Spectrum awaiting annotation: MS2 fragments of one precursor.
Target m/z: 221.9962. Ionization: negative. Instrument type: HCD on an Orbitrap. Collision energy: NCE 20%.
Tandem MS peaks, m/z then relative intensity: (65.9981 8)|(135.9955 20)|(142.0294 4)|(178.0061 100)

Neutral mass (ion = [M-H]-): 221.9962 + 1.0073 = 223.0035 Da.
Taking C10H6ClNO3 from the 11 candidates at 5 ppm (-0.6 ppm error, RDBE 8).
Breaking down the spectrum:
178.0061 C9H5ClNO-, loss of carbon dioxide (CO2)
142.0294 C9H4NO-, loss of CHClO2
65.9981 C3NO-, loss of C7H5ClO2
Product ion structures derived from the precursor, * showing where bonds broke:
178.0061 *c1cnoc1-c1ccc(Cl)cc1
142.0294 *c1ccc(-c2oncc2*)cc1
65.9981 *c1cnoc1*
Output: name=5-(4-chlorophenyl)-1,2-oxazole-4-carboxylic acid; formula=C10H6ClNO3; smiles=O=C(O)c1cnoc1-c1ccc(Cl)cc1
